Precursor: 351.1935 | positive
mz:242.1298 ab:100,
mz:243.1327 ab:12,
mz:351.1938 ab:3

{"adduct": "[M+H]+", "candidate_formulas": "C18H26F4O2 (-1.9 ppm), C19H22N6O (+2.0 ppm), C18H32ClFOS (+4.5 ppm), C17H32FO2PS (+5.0 ppm), C13H26F4N2O4 (+9.6 ppm); 42 CHNOPSFCl formulas within 10 ppm", "formula": "C19H22N6O", "fragments": "242.1298 C14H16N3O+", "name": "1-[(2S)-2-[(4-cyclopropyl-1H-1,2,3-triazol-1-yl)methyl]pyrrolidin-1-yl]-2-(1H-indazol-5-yl)ethan-1-one", "smiles": "C1CC(Cn2cc(C3CC3)nn2)N(C(=O)Cc2ccc3[nH]ncc3c2)C1", "instrument": "Bruker timsTOF Pro 2", "collision_energy": "20 eV", "ccs": "176.6"}
